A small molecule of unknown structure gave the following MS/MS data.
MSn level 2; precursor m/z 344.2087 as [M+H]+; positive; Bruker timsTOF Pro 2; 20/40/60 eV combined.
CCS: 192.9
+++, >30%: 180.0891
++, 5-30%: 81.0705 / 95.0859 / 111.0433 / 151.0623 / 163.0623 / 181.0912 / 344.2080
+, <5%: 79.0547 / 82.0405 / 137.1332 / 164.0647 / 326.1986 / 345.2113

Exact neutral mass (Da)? 343.2008. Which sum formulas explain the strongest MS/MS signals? 180.0891 C7H10N5O+, 163.0623 C7H7N4O+, 151.0623 C6H7N4O+, 95.0859 C7H11+, 81.0705 C6H9+. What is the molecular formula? C18H25N5O2. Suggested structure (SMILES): O=C(NCCc1nnc2c(=O)[nH]ccn12)C1CCC2CCCCC2C1.
